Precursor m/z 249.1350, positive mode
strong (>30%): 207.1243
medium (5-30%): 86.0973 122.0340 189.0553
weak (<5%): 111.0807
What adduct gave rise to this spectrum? [M+H-H2O]+. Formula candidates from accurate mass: C12H18N4O3 (+1.5 ppm), C11H23ClN2O3 (-5.4 ppm), C12H21ClF2N2 (+8.1 ppm); 11 CHNOPSFCl formulas within 10 ppm. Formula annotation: C12H18N4O3. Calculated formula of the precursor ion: C12H17N4O2+. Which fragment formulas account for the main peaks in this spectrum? 207.1243 C10H15N4O+, 122.0340 C5H4N3O+, 86.0973 C5H12N+. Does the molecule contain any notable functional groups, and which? carboxylic acid, amide. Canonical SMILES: C(=O)(O)CC(CC)(CC)NC(=O)c1nccnc1N. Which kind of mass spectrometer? Bruker timsTOF Pro 2. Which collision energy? 20 eV. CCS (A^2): 156.0.
